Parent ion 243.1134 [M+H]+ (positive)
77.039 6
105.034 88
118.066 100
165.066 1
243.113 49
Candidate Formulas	C6H16ClFN6O (+1.3 ppm), C9H17F3N2S (-1.4 ppm), C14H14N2O2 (+2.5 ppm), C6H18N4O4S (+5.2 ppm), C10H20ClFO3 (-9.8 ppm); 17 CHNOPSFCl formulas within 10 ppm
Formula	C14H14N2O2
Diagnostic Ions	105.034 = benzoyl, 77.039 = phenyl
Smiles	COc1cccc(N(C)C(=O)c2ccccc2)n1
Instrument	Bruker timsTOF Pro 2
Collision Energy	20 eV
Ccs	151.7
